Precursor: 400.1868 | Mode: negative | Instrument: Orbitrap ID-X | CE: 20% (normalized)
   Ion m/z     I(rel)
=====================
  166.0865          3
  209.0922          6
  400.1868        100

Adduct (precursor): [M-H]-. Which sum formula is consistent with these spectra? C21H27N3O5. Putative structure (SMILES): CCOC(=O)c1c(C)[nH]c(C(=O)N2CCCC(C(=O)NCc3ccco3)C2)c1C. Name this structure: ETHYL 5-(3-{[(FURAN-2-YL)METHYL]CARBAMOYL}PIPERIDINE-1-CARBONYL)-2,4-DIMETHYL-1H-PYRROLE-3-CARBOXYLATE.
